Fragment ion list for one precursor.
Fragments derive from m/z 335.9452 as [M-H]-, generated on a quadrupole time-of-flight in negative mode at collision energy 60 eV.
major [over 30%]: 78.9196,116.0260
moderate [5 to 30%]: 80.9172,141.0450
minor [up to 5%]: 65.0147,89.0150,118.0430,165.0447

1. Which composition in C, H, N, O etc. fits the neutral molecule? C12H8BrN3O2S
2. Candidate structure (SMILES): N#Cc1cccnc1NS(=O)(=O)c1ccccc1Br
